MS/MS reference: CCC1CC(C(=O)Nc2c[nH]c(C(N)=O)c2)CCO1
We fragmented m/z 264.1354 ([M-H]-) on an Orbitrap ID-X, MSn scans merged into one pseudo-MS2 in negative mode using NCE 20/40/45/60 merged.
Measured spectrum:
intense (>30%):
264.1354 [C13H18N3O3-],107.0251 [C5H3N2O-],221.1294 [C12H17N2O2-],81.0456 [C4H5N2-],41.9982 [CNO-]
moderate (5-30%):
52.0191 [C3H2N-],107.0615 [C6H7N2-],79.0301 [C4H3N2-],130.0658,106.0411 [C5H4N3-]
faint (<5%):
163.0878 [C9H11N2O-]
